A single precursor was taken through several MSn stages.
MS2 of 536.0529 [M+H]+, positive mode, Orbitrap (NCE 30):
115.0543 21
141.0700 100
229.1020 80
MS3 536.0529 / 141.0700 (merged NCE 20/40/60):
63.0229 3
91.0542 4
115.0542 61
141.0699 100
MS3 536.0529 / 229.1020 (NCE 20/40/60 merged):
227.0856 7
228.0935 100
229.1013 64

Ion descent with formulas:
C27H23BrNO4S+, minus C16H14BrNO4S gives C11H9+
FORMULA: C27H22BrNO4S
CLASS: Phenylpropanoids and polyketides / Cinnamic acids and derivatives
SMILES: COc1ccc(Br)cc1S(=O)(=O)NC(=O)C=Cc1ccccc1Cc1ccc2ccccc2c1
